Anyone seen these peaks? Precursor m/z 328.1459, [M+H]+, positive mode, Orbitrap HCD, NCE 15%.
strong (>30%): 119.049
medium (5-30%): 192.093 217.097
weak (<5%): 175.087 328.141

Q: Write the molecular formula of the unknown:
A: C18H18FN3O2
Q: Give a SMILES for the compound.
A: CC(CC(=O)Nc1ccc(F)cc1)=NNC(=O)c1ccccc1C
